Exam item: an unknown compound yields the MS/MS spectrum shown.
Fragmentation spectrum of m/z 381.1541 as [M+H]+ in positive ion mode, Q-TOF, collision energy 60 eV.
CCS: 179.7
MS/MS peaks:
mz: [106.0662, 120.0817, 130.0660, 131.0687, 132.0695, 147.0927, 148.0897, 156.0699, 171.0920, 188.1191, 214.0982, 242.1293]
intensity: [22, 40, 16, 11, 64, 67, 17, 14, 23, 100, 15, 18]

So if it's [M+H]+, the molecule itself is 381.1541 - 1.0073 = 380.1468 Da.
Mass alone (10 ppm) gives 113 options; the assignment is C18H19F3N4O2, error +2.1 ppm, RDBE 10.
Fragment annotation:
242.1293 C14H16N3O+, loss of C4H4F3NO
171.0920 C11H11N2+, loss of C7H9F3N2O2
130.0660 C6H9FNO+, loss of C12H11F2N3O
Fragmentation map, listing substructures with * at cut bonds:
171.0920 *c1cc(C)nn1-c1ccc(C)cc1
The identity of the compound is Cc1ccc(-n2nc(C)cc2NC(=O)C2CC(=O)N(CC(F)(F)F)C2)cc1, formula C18H19F3N4O2.
Heads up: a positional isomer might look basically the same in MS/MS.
